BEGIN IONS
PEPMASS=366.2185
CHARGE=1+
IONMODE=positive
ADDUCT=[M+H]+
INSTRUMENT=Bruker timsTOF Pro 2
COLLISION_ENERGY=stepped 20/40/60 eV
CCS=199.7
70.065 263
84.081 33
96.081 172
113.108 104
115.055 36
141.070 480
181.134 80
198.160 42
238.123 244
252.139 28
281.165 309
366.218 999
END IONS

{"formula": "C22H27N3O2", "smiles": "O=C(Cc1ccc2ccccc2c1)NC1CCN(CC(=O)NC2CC2)CC1"}
